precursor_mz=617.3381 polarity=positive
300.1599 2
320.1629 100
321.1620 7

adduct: [2M+Na]+
formula: C16H24FNO3
instrument: Bruker timsTOF Pro 2
collision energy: 40 eV
ccs: 227.3
